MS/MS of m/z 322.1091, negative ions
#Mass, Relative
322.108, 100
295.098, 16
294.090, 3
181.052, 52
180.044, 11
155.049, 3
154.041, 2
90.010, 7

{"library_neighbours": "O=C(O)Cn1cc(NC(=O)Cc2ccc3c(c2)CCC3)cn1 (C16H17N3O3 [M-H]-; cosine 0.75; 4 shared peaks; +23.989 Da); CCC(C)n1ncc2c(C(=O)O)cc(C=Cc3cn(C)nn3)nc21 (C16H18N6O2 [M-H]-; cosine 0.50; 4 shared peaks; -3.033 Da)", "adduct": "[M-H]-", "formula": "C20H13N5", "precursor_ion": "C20H12N5-", "neutral_losses": "CHN (hydrogen cyanide) to 295.098", "smiles": "c1ccc2c(c1)nc1c(C#N)c(-c3ccc(C)cc3)c(C#N)c(N)n12", "name": "iFSP1", "instrument": "Orbitrap ID-X, MSn scans merged into one pseudo-MS2", "collision_energy": "merged NCE 20/40/60"}
